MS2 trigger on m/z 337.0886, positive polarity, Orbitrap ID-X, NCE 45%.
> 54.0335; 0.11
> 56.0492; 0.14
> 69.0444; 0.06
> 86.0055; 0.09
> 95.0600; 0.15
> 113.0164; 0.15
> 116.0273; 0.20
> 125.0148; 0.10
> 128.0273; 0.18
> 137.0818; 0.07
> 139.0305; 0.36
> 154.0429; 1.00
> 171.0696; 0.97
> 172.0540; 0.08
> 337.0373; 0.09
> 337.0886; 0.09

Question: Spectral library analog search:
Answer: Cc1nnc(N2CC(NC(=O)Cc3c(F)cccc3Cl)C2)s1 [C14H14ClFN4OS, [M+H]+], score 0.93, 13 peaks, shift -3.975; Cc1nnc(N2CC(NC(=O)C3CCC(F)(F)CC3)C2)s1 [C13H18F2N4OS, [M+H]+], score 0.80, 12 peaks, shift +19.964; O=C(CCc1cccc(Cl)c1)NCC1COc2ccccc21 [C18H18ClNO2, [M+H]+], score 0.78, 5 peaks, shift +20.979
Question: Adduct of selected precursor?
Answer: [M+H]+
Question: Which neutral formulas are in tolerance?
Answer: C15H17ClN4OS (+0.5 ppm), C20H16O3S (-2.1 ppm), C10H21ClO10 (-3.0 ppm), C14H22Cl2N2OS (-5.0 ppm); 49 CHNOPSFCl formulas within 5 ppm
Question: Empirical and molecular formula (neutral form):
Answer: C15H17ClN4OS
Question: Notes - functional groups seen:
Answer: amide, benzene ring, aryl chloride
Question: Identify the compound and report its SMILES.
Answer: C1C(NC(=O)CCc2cccc(Cl)c2)CN1c1nnc(C)s1
